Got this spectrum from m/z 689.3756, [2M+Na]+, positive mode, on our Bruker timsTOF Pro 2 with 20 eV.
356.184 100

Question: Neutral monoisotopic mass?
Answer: 333.1940
Question: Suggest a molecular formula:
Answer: C19H27NO4
